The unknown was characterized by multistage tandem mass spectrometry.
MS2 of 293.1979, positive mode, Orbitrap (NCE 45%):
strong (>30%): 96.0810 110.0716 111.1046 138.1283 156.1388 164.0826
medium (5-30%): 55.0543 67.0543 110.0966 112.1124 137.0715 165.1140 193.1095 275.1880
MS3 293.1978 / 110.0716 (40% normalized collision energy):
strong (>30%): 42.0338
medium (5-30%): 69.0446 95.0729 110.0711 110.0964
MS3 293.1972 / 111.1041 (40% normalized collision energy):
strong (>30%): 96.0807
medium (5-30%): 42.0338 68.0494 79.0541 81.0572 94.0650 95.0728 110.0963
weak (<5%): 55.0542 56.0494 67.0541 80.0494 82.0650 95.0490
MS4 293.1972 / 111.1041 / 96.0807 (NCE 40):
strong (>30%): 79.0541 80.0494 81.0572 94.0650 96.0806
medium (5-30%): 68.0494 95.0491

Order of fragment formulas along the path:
C15H25N4O2+, minus C10H17NO2 gives C5H8N3+
C15H25N4O2+, minus C8H12N3O2 gives C7H13N+, minus CH3 gives C6H10N+
Q: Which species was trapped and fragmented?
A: [M+H]+
Q: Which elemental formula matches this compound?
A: C15H24N4O2
Q: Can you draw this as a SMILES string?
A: Cn1cc(N2CCC(N3CCC(O)C(C)(C)C3)C2=O)cn1
